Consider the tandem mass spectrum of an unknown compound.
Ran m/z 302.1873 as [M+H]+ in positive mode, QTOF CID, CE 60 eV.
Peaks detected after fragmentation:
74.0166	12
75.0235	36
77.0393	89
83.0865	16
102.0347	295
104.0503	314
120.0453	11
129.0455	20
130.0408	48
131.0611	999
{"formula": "C17H23N3O2", "smiles": "CC1CCC(N(CCO)C(=O)CNc2ccc(C#N)cc2)C1", "name": "2-[(4-cyanophenyl)amino]-N-(2-hydroxyethyl)-N-(3-methylcyclopentyl)acetamide"}
